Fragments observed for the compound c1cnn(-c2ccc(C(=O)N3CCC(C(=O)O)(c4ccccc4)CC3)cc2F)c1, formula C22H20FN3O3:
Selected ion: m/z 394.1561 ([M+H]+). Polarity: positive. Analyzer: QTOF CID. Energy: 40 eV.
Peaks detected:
major (>30%)	189.0462 [C10H6FN2O+]
moderate (5-30%)	161.0516 [C9H6FN2+]
minor (<5%)	218.0730 [C11H9FN3O+] 134.0409 [C8H5FN+]
Collision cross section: 197.6
